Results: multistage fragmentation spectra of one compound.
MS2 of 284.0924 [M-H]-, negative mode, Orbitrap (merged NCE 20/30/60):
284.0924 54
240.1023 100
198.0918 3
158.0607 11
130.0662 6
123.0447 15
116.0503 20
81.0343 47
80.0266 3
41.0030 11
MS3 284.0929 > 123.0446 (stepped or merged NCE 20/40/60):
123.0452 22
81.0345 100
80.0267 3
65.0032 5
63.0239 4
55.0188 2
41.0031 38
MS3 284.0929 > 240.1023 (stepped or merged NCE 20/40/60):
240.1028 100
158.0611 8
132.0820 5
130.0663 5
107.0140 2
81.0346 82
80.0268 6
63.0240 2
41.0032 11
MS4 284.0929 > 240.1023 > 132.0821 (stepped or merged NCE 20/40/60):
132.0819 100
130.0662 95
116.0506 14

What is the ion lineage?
C16H14NO4- -(C9H7NO2)-> C7H7O2-
C16H14NO4- -(CO2)-> C15H14NO2- -(C6H4O2)-> C9H10N-
FORMULA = C16H15NO4
SMILES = c1cc(C)oc1C(=O)N1CC(CC(=O)O)c2ccccc21
